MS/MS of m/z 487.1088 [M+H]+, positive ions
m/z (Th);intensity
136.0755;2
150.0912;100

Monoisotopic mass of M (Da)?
486.1007
Which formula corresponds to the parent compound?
C20H21F3N4O3S2
Q: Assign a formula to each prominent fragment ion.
150.0912 C9H12NO+
Give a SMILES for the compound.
COc1cccc(N2CCN(S(=O)(=O)c3cc(-c4cc(C(F)(F)F)[nH]n4)sc3C)CC2)c1
What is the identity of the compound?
1-(3-METHOXYPHENYL)-4-({2-METHYL-5-[5-(TRIFLUOROMETHYL)-1H-PYRAZOL-3-YL]THIOPHEN-3-YL}SULFONYL)PIPERAZINE
Instrument:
Orbitrap ID-X
CE:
NCE 60%
